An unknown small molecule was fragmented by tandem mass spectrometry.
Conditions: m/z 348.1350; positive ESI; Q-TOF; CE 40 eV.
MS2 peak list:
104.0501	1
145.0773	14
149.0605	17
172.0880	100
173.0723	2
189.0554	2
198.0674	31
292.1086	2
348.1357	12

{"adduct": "[M+H]+", "formula": "C20H17N3O3", "smiles": "O=C(Cc1ccc2c(c1)OCCO2)Nc1cnc(-c2ccccc2)nc1"}
